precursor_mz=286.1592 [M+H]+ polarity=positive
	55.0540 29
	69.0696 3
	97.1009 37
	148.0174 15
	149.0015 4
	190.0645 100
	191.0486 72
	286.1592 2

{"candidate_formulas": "C21H19N (+0.6 ppm), C8H18F3N7O (-2.0 ppm), C13H23N3O2S (+2.9 ppm), C18H20FNO (-3.4 ppm), C12H25ClFNO3 (+4.3 ppm); 10 CHNOPSFCl formulas within 5 ppm", "formula": "C13H23N3O2S", "fragments": "190.0645 C6H12N3O2S+; 148.0174 C3H6N3O2S+; 97.1009 C7H13+; 69.0696 C5H9+; 55.0540 C4H7+", "rdbe": "4", "smiles": "CC(C)n1cnc(S(=O)(=O)NC2CCCC2(C)C)c1", "instrument": "Orbitrap ID-X", "collision_energy": "NCE 30"}
